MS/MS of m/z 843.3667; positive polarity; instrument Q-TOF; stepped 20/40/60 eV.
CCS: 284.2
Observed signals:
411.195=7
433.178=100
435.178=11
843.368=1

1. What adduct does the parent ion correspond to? [2M+Na]+
2. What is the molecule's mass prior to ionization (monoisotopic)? 410.1875
3. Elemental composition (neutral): C20H30N2O5S
